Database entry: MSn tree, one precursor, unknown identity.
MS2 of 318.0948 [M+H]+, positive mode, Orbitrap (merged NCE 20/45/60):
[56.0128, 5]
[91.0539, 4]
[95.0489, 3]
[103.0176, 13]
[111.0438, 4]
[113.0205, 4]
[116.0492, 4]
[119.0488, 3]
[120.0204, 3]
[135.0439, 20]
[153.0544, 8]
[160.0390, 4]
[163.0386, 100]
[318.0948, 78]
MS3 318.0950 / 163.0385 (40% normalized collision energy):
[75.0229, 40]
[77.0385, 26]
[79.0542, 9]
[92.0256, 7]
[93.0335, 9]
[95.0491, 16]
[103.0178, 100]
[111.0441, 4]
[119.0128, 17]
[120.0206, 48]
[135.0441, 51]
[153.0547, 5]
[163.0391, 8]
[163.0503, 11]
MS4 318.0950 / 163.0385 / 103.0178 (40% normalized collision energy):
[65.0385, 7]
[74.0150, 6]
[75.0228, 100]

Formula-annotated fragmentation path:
C14H15F3NO4+, minus C5H8F3NO gives C9H7O3+, minus C2H4O2 gives C7H3O+
FORMULA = C14H14F3NO4
SMILES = COC(=O)c1ccc(C(=O)N2CC(OCC(F)(F)F)C2)cc1
NAME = methyl 4-[3-(2,2,2-trifluoroethoxy)azetidine-1-carbonyl]benzoate
